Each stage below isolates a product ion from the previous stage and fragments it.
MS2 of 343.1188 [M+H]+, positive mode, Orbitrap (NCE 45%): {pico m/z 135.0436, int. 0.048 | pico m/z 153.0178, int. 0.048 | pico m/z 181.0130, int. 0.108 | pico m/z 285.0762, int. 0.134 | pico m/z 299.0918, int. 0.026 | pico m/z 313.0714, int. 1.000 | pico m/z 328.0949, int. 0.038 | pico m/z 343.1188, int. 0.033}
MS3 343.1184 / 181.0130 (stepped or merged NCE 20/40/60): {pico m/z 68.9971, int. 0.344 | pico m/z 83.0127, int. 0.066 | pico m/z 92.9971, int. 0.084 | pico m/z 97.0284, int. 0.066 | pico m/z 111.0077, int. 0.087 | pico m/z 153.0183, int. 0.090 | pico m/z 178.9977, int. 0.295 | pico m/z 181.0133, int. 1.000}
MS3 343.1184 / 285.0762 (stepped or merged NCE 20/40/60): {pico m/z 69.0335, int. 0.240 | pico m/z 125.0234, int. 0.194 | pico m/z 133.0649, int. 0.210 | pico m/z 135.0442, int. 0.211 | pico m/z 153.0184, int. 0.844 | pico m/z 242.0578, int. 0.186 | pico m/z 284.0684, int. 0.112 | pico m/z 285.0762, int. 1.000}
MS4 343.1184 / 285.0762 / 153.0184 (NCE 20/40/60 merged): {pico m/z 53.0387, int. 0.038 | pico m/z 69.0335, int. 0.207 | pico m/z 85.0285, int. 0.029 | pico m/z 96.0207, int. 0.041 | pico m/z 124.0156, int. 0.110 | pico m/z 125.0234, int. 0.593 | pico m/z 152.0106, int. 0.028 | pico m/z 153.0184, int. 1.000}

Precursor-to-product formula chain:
C19H19O6+, minus C3H6O gives C16H13O5+
1. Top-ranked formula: C19H18O6
2. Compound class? Phenylpropanoids and polyketides > Flavonoids > O-methylated flavonoids
3. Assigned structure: COc1ccc(-c2cc(=O)c3c(OC)cc(OC)c(OC)c3o2)cc1
4. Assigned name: 6-Demethoxytangeretin
